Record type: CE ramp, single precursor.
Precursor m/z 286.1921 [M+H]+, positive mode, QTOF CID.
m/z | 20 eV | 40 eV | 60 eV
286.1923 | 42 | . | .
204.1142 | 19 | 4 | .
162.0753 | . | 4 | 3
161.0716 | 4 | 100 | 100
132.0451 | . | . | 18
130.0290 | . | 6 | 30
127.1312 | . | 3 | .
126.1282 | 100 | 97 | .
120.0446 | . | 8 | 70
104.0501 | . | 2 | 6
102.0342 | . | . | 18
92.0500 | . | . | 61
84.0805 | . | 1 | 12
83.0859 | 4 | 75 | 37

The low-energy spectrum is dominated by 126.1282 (C8H16N+), the high-energy spectrum by 161.0716 (C9H9N2O+).
{"fragments": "204.1142 C11H14N3O+; 161.0716 C9H9N2O+; 130.0290 C8H4NO+; 126.1282 C8H16N+; 84.0805 C5H10N+; 83.0859 C6H11+", "formula": "C17H23N3O", "smiles": "CC(C1CCC1)N(C)Cc1nc2ccccc2c(=O)n1C", "name": "2-{[(1-cyclobutylethyl)(methyl)amino]methyl}-3-methyl-3,4-dihydroquinazolin-4-one"}
